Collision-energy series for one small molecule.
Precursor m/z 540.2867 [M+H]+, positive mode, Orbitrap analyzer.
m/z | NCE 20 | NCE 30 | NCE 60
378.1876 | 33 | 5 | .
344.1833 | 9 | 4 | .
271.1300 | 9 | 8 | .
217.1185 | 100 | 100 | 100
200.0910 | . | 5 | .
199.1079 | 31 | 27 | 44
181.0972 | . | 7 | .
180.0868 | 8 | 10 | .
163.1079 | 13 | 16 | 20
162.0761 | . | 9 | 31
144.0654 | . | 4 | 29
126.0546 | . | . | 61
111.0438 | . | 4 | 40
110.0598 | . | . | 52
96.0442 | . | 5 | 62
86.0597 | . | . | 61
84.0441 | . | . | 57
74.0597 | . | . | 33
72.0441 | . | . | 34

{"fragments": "378.1876 C15H28N3O8+; 217.1185 C9H17N2O4+; 199.1079 C9H15N2O3+; 163.1079 C6H15N2O3+; 162.0761 C6H12NO4+; 144.0654 C6H10NO3+; 126.0546 C6H8NO2+; 111.0438 C6H7O2+", "formula": "C21H41N5O11", "class": "Organooxygen compounds / Carbohydrates and carbohydrate conjugates", "np_class": "Carbohydrates; Polyols; Amino cyclitols", "smiles": "CNC1C(OC2OC(CO)C(N)C(O)C2O)OC2CC(N)C(OC3C(N)CC(N)C(O)C3O)OC2C1O", "name": "apramycin"}
